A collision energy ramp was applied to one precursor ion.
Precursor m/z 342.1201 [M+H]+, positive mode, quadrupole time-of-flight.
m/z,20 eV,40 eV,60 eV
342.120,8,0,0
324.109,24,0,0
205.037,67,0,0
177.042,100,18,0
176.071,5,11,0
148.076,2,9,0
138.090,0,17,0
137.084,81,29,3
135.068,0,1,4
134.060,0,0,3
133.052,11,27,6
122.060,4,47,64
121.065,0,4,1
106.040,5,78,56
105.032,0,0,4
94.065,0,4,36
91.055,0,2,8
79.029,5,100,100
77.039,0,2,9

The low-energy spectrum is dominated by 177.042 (C7H5N4O2+), the high-energy spectrum by 79.029 (C4H3N2+).
1. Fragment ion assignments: 324.109 C16H14N5O3+; 205.037 C8H5N4O3+; 177.042 C7H5N4O2+; 176.071 C10H10NO2+; 138.090 C8H12NO+; 133.052 C6H5N4+; 122.060 C7H8NO+; 94.065 C6H8N+
2. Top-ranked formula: C16H15N5O4
3. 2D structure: COc1ccc(C)cc1NC(=O)Cn1c(-c2cnccn2)noc1=O
4. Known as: N-(2-methoxy-5-methylphenyl)-2-[5-oxo-3-(pyrazin-2-yl)-4,5-dihydro-1,2,4-oxadiazol-4-yl]acetamide
